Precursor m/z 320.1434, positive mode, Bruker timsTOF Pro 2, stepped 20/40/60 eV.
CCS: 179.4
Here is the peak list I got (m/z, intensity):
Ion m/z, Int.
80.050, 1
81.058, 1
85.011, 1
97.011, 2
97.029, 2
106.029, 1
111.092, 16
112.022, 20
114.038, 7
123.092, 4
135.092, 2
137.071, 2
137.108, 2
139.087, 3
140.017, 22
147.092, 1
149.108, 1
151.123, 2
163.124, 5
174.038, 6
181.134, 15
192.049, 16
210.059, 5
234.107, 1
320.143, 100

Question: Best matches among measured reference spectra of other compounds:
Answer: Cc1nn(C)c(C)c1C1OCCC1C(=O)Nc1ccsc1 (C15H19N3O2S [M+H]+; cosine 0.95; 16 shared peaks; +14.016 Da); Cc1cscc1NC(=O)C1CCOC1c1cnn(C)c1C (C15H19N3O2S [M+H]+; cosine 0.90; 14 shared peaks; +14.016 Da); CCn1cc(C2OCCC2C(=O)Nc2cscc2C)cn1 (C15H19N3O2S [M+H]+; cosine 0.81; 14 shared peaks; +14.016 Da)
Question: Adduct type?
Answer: [M+H]+
Question: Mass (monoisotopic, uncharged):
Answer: 319.1354
Question: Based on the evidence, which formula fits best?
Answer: C16H21N3O2S
Question: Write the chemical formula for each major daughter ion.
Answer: 192.049 C10H10NOS+; 181.134 C10H17N2O+; 174.038 C10H8NS+; 163.124 C10H15N2+; 140.017 C6H6NOS+; 114.038 C5H8NS+; 112.022 C5H6NS+; 111.092 C6H11N2+
Question: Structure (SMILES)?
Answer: Cc1cscc1NC(=O)C1CCOC1c1c(C)nn(C)c1C
